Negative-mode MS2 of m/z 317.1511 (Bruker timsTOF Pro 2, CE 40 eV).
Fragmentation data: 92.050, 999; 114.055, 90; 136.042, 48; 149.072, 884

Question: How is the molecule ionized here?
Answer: [M-H]-
Question: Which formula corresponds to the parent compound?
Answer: C17H22N2O4
Question: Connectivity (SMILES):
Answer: O=C(CCC1CCCC1)NCC(=O)Nc1cccc(C(=O)O)c1
